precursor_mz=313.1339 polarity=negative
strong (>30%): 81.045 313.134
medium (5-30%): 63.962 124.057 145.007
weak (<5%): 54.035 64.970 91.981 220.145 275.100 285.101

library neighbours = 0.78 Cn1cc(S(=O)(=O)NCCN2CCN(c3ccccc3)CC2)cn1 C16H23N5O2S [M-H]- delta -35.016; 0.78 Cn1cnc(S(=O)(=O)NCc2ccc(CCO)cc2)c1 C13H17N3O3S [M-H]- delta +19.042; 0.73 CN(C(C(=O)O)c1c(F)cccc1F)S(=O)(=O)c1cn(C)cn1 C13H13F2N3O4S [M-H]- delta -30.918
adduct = [M-H]-
neutral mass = 314.1413
formula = C13H22N4O3S
smiles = Cn1cc(S(=O)(=O)NCC2(N3CCOCC3)CCC2)cn1
instrument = Orbitrap ID-X, MSn scans merged into one pseudo-MS2
collision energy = stepped or merged NCE 20/40/45/60
